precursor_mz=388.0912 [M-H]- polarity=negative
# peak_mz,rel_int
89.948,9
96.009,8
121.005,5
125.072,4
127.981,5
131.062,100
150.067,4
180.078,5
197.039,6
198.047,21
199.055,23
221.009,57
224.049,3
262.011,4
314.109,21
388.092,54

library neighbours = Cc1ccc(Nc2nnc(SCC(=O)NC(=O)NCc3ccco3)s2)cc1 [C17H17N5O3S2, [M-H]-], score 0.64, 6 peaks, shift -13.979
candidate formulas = C17H19N5O2S2 (+1.2 ppm), C14H26ClFNO4PS (-2.0 ppm), C14H23ClF3N3S2 (+2.8 ppm), C14H21Cl2N7S (+7.3 ppm); 157 CHNOPSFCl formulas within 10 ppm
formula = C17H19N5O2S2
fragments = 262.011 C11H8N3OS2-, 197.039 C8H9N2O2S-, 125.072 C6H9N2O-, 121.005 C5HN2O2-, 96.009 C4H2NO2-
groups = amide; aniline nitrogen; thioether; benzene ring
smiles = Cc1ccccc1Nc1nnc(SCC(=O)Nc2cc(C(C)C)no2)s1
instrument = Bruker timsTOF Pro 2
collision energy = 20/40/60 eV combined
ccs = 201.5
